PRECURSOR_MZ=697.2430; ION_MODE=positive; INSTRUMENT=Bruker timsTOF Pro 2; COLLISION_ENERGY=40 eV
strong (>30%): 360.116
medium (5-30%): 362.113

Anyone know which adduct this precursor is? [2M+Na]+. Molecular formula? C16H20FN3O2S.
